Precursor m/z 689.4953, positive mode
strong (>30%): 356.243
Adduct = [2M+Na]+
Neutral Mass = 333.2529
Formula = C18H31N5O
Precursor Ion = C36H62N10NaO2+
Instrument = Bruker timsTOF Pro 2
Collision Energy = stepped 20/40/60 eV
Ccs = 256.6
